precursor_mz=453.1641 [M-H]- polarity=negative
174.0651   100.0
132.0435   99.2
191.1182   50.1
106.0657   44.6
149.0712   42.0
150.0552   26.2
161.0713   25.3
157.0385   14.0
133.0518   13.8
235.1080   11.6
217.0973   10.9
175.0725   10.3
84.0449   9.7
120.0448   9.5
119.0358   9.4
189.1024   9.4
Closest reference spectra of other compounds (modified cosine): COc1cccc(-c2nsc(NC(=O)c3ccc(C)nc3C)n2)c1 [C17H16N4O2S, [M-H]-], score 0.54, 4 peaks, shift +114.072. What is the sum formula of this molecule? C20H22N8O5. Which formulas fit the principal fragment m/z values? 191.1182 C11H15N2O-, 161.0713 C9H9N2O-, 157.0385 C6H7NO4-, 132.0435 C5H8O4-, 106.0657 C7H8N-. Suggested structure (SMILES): CN(Cc1cnc2nc(N)nc(N)c2n1)c1ccc(C(=O)NC(CCC(=O)O)C(=O)O)cc1. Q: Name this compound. methotrexate. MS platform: Orbitrap ID-X. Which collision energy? NCE 60.
